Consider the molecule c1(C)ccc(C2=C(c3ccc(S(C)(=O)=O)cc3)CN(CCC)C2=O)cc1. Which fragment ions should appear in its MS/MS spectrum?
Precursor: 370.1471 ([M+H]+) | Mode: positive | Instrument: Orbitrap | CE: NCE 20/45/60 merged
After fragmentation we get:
above 30% of base peak: 370.147, 236.038, 157.052, 278.085
5-30%: 129.057, 206.109, 174.055, 173.048, 119.049, 191.086, 146.060, 145.052, 107.049
below 5%: 188.107, 93.070, 250.054, 205.102, 91.054, 199.100, 118.065
